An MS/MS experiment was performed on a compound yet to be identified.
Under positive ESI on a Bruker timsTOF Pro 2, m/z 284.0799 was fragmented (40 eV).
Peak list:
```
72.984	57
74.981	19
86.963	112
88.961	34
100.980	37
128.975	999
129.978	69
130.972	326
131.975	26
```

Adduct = [M+H]+
Formula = C12H14ClN3O3
Name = (3aR,7aS)-5-(2-chlorofuran-3-carbonyl)-1-methyl-octahydro-1H-imidazo[4,5-c]pyridin-2-one
Smiles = CN1C(=O)NC2CN(C(=O)c3ccoc3Cl)CCC21
